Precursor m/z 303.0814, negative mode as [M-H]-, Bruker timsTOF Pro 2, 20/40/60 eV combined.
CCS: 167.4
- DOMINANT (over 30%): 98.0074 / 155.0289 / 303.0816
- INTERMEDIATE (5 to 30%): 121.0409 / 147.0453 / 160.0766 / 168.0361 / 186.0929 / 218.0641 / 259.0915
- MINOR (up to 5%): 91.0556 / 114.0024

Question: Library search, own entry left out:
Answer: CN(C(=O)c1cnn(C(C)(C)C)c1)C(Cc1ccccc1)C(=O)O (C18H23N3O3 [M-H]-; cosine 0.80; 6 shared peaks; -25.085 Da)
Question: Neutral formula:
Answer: C15H16N2O3S
Question: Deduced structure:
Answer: Cc1nscc1C(=O)N(C)C(Cc1ccccc1)C(=O)O
Question: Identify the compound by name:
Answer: 2-[N-methyl-1-(3-methyl-1,2-thiazol-4-yl)formamido]-3-phenylpropanoic acid
